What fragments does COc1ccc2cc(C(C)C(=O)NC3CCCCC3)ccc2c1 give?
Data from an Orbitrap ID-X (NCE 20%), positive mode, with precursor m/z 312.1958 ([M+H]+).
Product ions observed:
intense (> 30 %):
185.0959 [C13H13O+] 312.1956 [C20H26NO2+]
moderate (5–30 %):
100.1119 [C6H14N+] 230.1176 [C14H16NO2+]
